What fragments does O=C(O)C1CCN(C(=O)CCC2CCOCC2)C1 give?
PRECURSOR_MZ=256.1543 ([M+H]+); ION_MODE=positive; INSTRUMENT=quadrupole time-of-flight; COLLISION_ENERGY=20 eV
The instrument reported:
strong (>30%): 116.0710 [C5H10NO2+] 238.1444 [C13H20NO3+] 256.1547 [C13H22NO4+]
medium (5-30%): 95.0858 [C7H11+] 98.0602 [C5H8NO+] 141.0917 [C8H13O2+] 142.0498 [C6H8NO3+] 226.1443 [C12H20NO3+]
Ion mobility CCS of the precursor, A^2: 155.2
